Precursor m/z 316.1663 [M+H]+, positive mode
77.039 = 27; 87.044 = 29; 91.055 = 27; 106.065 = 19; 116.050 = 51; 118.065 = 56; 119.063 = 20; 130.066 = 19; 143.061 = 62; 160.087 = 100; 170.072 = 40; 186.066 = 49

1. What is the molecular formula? C17H21N3O3
2. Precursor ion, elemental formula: C17H22N3O3+
3. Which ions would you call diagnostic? 77.039 = phenyl
4. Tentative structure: CC(C)n1nc(-c2ccccc2)cc1NC(=O)C1COCCO1
5. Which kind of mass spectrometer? Bruker timsTOF Pro 2
6. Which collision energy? 60 eV
7. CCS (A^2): 180.3
